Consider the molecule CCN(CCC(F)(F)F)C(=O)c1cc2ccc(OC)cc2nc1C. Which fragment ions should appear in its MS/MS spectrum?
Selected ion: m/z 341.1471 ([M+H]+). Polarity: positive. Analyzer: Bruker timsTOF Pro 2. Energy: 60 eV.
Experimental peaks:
# ProductMz  INTENSITY
102.0468  10
115.0546  12
116.0498  6
128.0497  5
129.0576  56
130.0412  6
131.0727  15
140.0500  5
141.0576  23
145.0653  27
156.0448  6
157.0526  55
159.0678  15
171.0684  5
172.0761  100
174.0885  4
